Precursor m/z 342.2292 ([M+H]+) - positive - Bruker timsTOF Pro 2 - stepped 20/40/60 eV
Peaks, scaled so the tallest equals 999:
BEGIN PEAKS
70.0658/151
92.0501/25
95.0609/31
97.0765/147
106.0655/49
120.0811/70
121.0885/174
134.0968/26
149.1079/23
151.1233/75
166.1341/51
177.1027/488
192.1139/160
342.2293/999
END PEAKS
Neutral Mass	341.2216
Diagnostic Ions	70.0658 = pyrrolinium (proline/pyrrolidine immonium)
Formula	C19H27N5O
Rdbe	9
Groups	urea; pyridine; pyrrolidine; pyrazole
Name	(2S)-2-[(1-methyl-1H-pyrazol-5-yl)methyl]-N-[2-methyl-2-(pyridin-3-yl)propyl]pyrrolidine-1-carboxamide
Smiles	Cn1nccc1CC1CCCN1C(=O)NCC(C)(C)c1cccnc1
